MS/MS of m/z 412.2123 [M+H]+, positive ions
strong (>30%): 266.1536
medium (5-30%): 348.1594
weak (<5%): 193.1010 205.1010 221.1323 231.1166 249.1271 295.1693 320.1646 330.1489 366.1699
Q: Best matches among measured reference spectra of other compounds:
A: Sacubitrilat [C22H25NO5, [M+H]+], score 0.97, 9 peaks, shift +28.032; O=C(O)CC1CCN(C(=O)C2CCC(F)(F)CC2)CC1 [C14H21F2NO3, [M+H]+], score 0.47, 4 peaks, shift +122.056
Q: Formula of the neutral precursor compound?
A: C24H29NO5
Q: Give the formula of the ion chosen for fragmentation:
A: C24H30NO5+
Q: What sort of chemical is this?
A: Benzenoids > Benzene and substituted derivatives > Biphenyls and derivatives
Q: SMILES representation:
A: CCOC(=O)C(C)CC(Cc1ccc(-c2ccccc2)cc1)NC(=O)CCC(=O)O
Q: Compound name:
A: Sacubitril
Q: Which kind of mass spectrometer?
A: Orbitrap ID-X
Q: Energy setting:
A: 20% (normalized)
